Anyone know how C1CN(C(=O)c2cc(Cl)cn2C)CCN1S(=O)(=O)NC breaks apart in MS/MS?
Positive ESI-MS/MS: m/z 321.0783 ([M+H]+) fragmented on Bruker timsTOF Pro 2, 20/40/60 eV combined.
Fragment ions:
Tall at m/z 142.006.
Medium at m/z 228.090 114.011 87.000 78.034.
Short at m/z 149.038.
